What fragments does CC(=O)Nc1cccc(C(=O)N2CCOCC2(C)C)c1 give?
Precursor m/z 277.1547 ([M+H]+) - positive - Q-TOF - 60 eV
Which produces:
mass  RA
65.039  325
77.039  123
79.055  137
92.050  1000
93.034  119
106.065  147
119.061  104
120.045  61
130.065  25
131.073  20
134.060  311
162.055  83
Collision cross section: 164.8
